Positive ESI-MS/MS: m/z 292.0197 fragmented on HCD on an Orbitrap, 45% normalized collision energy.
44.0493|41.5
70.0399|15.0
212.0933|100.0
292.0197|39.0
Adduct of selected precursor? [M+H]+. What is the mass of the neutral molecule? 291.0120. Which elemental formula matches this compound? C11H10BrN5. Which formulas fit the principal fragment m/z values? 212.0933 C11H10N5+; 70.0399 C2H4N3+; 44.0493 C2H6N+. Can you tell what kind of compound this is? Diazanaphthalenes / Benzodiazines. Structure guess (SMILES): Brc1c(NC2=NCCN2)ccc2nccnc12. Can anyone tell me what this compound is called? brimonidine.
